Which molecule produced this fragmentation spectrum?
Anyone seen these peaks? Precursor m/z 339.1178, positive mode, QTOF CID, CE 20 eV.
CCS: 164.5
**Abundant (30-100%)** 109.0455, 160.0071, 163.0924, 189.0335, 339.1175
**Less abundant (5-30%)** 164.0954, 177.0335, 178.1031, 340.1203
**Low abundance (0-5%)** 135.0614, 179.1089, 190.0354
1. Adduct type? [M+H]+
2. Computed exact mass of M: 338.1100
3. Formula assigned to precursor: C16H20FN2O3S+
4. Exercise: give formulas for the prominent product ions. 178.1031 C11H13FN+, 163.0924 C11H12F+, 160.0071 C5H6NO3S+, 135.0614 C9H8F+, 109.0455 C7H6F+
5. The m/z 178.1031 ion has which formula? C11H13FN+
6. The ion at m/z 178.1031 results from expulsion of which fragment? C5H7NO3S
7. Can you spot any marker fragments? 109.0455 = fluorobenzyl
8. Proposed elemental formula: C16H19FN2O3S
9. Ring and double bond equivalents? 8
10. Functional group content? sulfonamide; benzene ring; pyrrolidine; aryl fluoride
11. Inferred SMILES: Cc1noc(C)c1S(=O)(=O)N1CCCC1Cc1ccc(F)cc1
